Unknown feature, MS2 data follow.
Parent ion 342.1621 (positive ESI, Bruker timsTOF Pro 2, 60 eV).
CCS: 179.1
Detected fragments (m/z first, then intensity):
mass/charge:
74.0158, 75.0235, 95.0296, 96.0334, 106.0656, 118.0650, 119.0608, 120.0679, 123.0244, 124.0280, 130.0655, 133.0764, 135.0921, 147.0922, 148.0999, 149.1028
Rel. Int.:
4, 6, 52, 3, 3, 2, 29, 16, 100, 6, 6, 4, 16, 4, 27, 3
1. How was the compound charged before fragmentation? [M+H]+
2. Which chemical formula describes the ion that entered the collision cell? C19H21FN3O2+
3. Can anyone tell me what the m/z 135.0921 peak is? C8H11N2+
4. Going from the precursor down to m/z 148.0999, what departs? C10H9FNO2
5. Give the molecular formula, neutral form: C19H20FN3O2
6. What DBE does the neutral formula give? 11
7. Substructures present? amide, aniline nitrogen, benzene ring, aryl fluoride
8. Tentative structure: CN1CCCN(C(=O)CNC(=O)c2ccc(F)cc2)c2ccccc21
9. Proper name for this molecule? 4-fluoro-N-[2-(5-methyl-2,3,4,5-tetrahydro-1H-1,5-benzodiazepin-1-yl)-2-oxoethyl]benzamide
